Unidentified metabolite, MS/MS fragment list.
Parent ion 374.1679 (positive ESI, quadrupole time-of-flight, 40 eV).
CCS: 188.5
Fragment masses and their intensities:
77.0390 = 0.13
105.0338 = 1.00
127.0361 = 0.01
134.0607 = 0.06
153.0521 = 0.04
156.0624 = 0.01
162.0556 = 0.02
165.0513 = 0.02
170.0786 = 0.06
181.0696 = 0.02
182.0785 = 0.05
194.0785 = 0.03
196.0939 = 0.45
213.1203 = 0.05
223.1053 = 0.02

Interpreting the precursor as [M+H]+ gives M = 374.1679 - 1.0073, i.e. 373.1606 Da.
Elemental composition C20H21F2N3O2 (+1.2 ppm, RDBE 11), picked from 74 formulas within 10 ppm.
Working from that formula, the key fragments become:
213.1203 C11H15F2N2+, loss of C9H7NO2
196.0939 C11H12F2N+, loss of C9H10N2O2
182.0785 C10H10F2N+, loss of C10H12N2O2
170.0786 C9H10F2N+, loss of C11H12N2O2
153.0521 C9H7F2+, loss of C11H15N3O2
105.0338 C7H5O+, loss of C13H17F2N3O; benzoyl
77.0390 C6H5+, loss of C14H17F2N3O2; phenyl
Substructure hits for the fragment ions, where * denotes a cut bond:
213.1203 *NC1CCN(C)C1c1ccc(F)c(F)c1
196.0939 *C1CCN(C)C1c1ccc(F)c(F)c1
170.0786 *CN(C)C(*)c1ccc(F)c(F)c1
105.0338 *C(=O)c1ccccc1
Solution: N-[2-(3,4-difluorophenyl)-1-methylpyrrolidin-3-yl]-2-(phenylformamido)acetamide (C20H21F2N3O2), SMILES CN1CCC(NC(=O)CNC(=O)c2ccccc2)C1c1ccc(F)c(F)c1.
